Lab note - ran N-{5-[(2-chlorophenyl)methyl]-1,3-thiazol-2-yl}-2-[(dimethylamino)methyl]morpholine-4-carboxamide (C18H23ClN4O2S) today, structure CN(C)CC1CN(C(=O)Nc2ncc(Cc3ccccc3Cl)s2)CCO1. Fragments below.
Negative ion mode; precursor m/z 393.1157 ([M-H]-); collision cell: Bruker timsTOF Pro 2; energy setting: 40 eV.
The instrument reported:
(86.061 3) <C4H8NO->
(97.994 28) <C3H2N2S->
(97.996 24)
(98.063 5) <C5H8NO->
(187.033 23) <C10H7N2S->
(189.021 100)
(211.119 97)
(223.009 41)
(393.116 21) <C18H22ClN4O2S->
CCS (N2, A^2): 205.4
